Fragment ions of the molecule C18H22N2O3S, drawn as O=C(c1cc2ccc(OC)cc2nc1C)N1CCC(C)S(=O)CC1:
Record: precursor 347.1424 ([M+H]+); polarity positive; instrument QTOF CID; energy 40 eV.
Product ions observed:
m/z:172.0758 | relInt:60 | ion:C11H10NO+; m/z:173.0831 | relInt:29 | ion:C11H11NO+; m/z:187.0993 | relInt:10; m/z:200.0708 | relInt:100 | ion:C12H10NO2+; m/z:202.0865 | relInt:31 | ion:C12H12NO2+; m/z:214.0862 | relInt:6 | ion:C13H12NO2+; m/z:218.0814 | relInt:39; m/z:226.0865 | relInt:5 | ion:C14H12NO2+; m/z:243.1133 | relInt:6 | ion:C14H15N2O2+; m/z:283.1441 | relInt:8 | ion:C17H19N2O2+;
m/z:297.1607 | relInt:8 | ion:C18H21N2O2+; m/z:347.1425 | relInt:10 | ion:C18H23N2O3S+
